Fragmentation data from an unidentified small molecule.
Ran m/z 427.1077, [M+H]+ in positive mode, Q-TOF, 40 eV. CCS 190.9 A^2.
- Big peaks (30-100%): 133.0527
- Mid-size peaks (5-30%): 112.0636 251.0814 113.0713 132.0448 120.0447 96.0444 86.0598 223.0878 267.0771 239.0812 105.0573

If [M+H]+ is correct, the neutral compound is 427.1077 - 1.0073 = 426.1004 Da.
Accurate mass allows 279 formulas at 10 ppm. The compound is C20H18N4O5S (+1.5 ppm, 14 rings plus double bonds).
Taking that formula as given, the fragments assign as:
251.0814 C15H11N2O2+, loss of C5H8N2O3S
132.0448 C8H6NO+, loss of C12H13N3O4S
120.0447 C7H6NO+, loss of C13H13N3O4S
113.0713 C5H9N2O+, loss of C15H10N2O4S
112.0636 C5H8N2O+, loss of C15H11N2O4S
Give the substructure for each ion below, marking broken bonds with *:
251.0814 *c1ccc(NC(=O)COc2ccc(C#N)cc2)cc1
132.0448 *COc1ccc(C#N)cc1
120.0447 *Oc1ccc(C#N)cc1
113.0713 *Nc1onc(C)c1C
Best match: 2-(4-cyanophenoxy)-N-{4-[(3,4-dimethyl-1,2-oxazol-5-yl)sulfamoyl]phenyl}acetamide (C20H18N4O5S), SMILES Cc1noc(NS(=O)(=O)c2ccc(NC(=O)COc3ccc(C#N)cc3)cc2)c1C
